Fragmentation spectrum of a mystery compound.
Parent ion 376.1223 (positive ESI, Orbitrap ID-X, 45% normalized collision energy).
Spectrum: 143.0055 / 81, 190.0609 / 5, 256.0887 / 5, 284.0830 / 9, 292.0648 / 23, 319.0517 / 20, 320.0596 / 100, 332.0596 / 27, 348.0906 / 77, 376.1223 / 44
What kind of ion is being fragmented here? [M+H]+. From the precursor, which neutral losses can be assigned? C2H4 (ethylene) to 348.0906. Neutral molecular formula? C19H19ClFN3O2. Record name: N-(2-chloro-6-fluorobenzyl)-6,7-diethoxyquinazolin-4-amine. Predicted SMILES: CCOc1cc2ncnc(NCc3c(F)cccc3Cl)c2cc1OCC.
